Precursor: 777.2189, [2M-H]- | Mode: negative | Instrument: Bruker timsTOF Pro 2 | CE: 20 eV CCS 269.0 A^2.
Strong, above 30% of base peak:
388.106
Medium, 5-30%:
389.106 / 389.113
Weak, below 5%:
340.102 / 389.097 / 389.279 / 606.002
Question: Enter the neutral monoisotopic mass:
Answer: 389.1133
Question: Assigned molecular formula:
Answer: C15H18F3N5O2S
